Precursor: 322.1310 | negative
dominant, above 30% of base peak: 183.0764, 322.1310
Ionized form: [M-H]-. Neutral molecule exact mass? 323.1394. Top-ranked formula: C14H18FN5O3. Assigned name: 4-(5-Fluoropyrimidin-2-yl)-N-(oxan-4-yl)-3-oxopiperazine-1-carboxamide. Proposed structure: O=C(NC1CCOCC1)N1CCN(c2ncc(F)cn2)C(=O)C1. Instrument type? Orbitrap ID-X. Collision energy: 20% (normalized).
